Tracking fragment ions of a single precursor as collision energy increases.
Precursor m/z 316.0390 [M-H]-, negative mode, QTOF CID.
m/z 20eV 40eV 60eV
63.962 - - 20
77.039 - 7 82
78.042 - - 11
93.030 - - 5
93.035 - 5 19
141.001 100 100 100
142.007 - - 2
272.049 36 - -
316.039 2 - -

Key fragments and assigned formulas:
272.049 C13H10N3O2S-, 141.001 C6H5O2S-, 77.039 C6H5-, 63.962 O2S-
What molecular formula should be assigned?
C14H11N3O4S
Structural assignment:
O=C(O)c1n[nH]c2ccc(NS(=O)(=O)c3ccccc3)cc12
